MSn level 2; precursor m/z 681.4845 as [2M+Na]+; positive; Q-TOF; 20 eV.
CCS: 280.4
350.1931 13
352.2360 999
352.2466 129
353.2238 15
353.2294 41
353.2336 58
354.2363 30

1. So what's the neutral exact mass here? 329.2467
2. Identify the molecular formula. C20H31N3O
3. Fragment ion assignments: 352.2360 C20H31N3NaO+
